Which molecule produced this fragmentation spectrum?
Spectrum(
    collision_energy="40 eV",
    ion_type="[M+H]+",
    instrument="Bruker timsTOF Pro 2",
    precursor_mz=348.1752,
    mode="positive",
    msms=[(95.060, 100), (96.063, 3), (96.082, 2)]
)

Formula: C18H25N3O2S
Groups: sulfone; secondary amine; benzene ring; pyrazole
Smiles: Cc1ccc(S(=O)(=O)C2CCCCC2NCc2ccnn2C)cc1
